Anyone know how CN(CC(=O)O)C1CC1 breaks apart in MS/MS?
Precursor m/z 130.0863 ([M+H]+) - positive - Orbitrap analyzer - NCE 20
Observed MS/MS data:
# STRONG (above 30% of base peak)
44.049 [C2H6N+]; 84.081 [C5H10N+]; 130.086 [C6H12NO2+]
# MEDIUM (5-30%)
71.073 [C4H9N+]
# WEAK (below 5%)
41.039 [C3H5+]; 42.034 [C2H4N+]; 70.065 [C4H8N+]; 102.091 [C5H12NO+]
